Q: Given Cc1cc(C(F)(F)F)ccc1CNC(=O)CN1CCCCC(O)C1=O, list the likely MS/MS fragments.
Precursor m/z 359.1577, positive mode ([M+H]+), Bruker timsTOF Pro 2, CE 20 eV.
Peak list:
mzs = np.array([170.0818, 142.0865, 114.0917])
intensities = np.array([100, 31, 9])
assignment = ["C8H12NO3+", "C7H12NO2+", "C6H12NO+"]
